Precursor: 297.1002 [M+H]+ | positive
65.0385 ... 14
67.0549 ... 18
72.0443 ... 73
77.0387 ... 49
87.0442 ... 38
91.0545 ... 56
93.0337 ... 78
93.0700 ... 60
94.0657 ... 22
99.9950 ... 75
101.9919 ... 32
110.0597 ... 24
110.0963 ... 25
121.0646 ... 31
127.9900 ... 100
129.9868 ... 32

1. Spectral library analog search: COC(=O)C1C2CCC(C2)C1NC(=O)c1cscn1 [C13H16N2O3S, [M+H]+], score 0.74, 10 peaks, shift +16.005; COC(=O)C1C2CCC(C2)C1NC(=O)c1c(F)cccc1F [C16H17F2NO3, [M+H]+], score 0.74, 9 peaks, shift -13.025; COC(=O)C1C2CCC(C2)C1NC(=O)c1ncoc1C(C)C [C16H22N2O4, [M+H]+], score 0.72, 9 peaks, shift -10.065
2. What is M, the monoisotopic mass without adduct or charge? 296.0928
3. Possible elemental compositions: C14H17ClN2O3 (+0.5 ppm), C10H18FN2O5P (-2.7 ppm), C12H21FO3S2 (+4.4 ppm), C12H16ClF3N2O (+8.8 ppm), C11H16F3N2O2P (+9.4 ppm); 39 CHNOPSFCl formulas within 10 ppm
4. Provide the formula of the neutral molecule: C14H17ClN2O3
5. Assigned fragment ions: 127.9900 C5H3ClNO+, 99.9950 C4H3ClN+, 93.0700 C7H9+, 93.0337 C6H5O+, 91.0545 C7H7+, 87.0442 C4H7O2+, 77.0387 C6H5+, 72.0443 C3H6NO+
6. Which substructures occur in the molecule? ester; amide; methoxy; aryl chloride
7. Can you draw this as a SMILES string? COC(=O)C1C2CCC(C2)C1NC(=O)c1cc(Cl)c[nH]1
8. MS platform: Bruker timsTOF Pro 2
9. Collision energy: 60 eV
10. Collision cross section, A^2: 167.6
